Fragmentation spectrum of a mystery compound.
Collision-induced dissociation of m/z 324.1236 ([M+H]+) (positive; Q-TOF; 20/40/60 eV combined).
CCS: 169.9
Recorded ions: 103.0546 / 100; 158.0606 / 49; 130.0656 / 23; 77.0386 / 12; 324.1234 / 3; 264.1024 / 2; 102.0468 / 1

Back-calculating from [M+H]+, 324.1236 - 1.0073 yields a neutral mass of 323.1163 Da.
A 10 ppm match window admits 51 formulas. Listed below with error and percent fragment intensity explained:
C19H17NO4 +1.8 ppm, 100%
C14H18ClN5O2 +4.4 ppm, 100%
C13H18N5O3P +4.9 ppm, 100%
C12H14FN7O3 +6.5 ppm, 100%
Fragment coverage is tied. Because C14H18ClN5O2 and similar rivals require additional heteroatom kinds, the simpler C19H17NO4 is chosen (+1.8 ppm; RDBE 12).
Diagnostic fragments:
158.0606 C10H8NO+, loss of C9H10O3
130.0656 C9H8N+, loss of C10H10O4
103.0546 C8H7+, loss of C11H11NO4
77.0386 C6H5+, loss of C13H13NO4; phenyl
Possible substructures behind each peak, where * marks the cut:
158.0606 *Cc1coc(-c2ccccc2)n1
77.0386 *c1ccccc1
Confirmed: COC(=O)Cc1ccc(OCc2coc(-c3ccccc3)n2)cc1 (C19H17NO4).
